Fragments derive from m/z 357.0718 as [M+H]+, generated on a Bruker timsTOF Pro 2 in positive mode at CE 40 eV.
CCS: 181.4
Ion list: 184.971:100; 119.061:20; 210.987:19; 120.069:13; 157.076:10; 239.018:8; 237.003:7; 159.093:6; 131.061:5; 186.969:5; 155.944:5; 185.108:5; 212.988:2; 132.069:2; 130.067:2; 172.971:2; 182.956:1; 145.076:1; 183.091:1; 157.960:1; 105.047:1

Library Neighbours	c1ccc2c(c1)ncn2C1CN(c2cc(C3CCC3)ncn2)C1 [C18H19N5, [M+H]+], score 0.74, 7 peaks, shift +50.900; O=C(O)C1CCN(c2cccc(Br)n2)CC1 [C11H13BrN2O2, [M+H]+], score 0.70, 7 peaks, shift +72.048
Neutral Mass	356.0637
Formula	C17H17BrN4
Fragments	239.018 C10H12BrN2+; 237.003 C10H10BrN2+; 210.987 C8H8BrN2+; 184.971 C6H6BrN2+; 159.093 C10H11N2+; 157.076 C10H9N2+; 120.069 C7H8N2+; 119.061 C7H7N2+
Groups	pyridine; piperidine; aryl bromide
Smiles	C1CN(c2ncccc2Br)CCC1c1c[nH]c2ncccc12
Name	3-bromo-2-(4-{1H-pyrrolo[2,3-b]pyridin-3-yl}piperidin-1-yl)pyridine
